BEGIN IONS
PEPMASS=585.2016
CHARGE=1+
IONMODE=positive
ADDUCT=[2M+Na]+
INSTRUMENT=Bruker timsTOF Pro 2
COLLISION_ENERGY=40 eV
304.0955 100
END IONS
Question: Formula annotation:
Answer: C14H16FNO4
Question: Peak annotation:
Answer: 304.0955 C14H16FNNaO4+
